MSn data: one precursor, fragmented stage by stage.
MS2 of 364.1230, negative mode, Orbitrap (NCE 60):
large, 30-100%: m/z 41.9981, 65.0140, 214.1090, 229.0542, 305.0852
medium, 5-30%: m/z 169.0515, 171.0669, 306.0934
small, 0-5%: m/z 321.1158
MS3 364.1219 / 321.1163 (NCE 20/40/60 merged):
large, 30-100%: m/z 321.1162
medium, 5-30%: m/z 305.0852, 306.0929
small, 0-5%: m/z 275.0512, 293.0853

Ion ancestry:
C19H18N5OS-, minus CHNO gives C18H17N4S-
Q: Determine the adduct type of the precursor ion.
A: [M-H]-
Q: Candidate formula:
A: C19H19N5OS
Q: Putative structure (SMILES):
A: CCc1c(C#N)c(SC(C(N)=O)c2ccccc2)nc(N(C)C)c1C#N
